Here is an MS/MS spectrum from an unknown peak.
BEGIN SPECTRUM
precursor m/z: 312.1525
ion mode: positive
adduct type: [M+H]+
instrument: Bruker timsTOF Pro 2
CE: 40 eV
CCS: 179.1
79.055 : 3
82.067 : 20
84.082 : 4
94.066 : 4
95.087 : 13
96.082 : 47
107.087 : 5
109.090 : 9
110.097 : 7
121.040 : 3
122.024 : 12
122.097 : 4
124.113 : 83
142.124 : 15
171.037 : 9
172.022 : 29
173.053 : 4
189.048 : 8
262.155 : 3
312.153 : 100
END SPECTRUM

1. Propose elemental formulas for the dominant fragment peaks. 172.022 C7H4F2NO2+, 171.037 C7H5F2N2O+, 124.113 C8H14N+, 122.024 C6H4NO2+, 109.090 C7H11N+, 96.082 C6H10N+, 95.087 C7H11+, 82.067 C5H8N+
2. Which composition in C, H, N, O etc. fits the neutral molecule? C15H19F2N3O2
3. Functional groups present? amide, tertiary amine, pyridine, piperidine
4. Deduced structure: CC1(NC(=O)c2ccc(OC(F)F)nc2)CN2CCC1CC2
